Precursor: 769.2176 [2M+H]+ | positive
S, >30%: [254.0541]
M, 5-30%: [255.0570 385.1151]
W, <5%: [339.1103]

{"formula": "C16H15F3N4O4", "instrument": "Bruker timsTOF Pro 2", "collision_energy": "60 eV", "ccs": "258.0"}
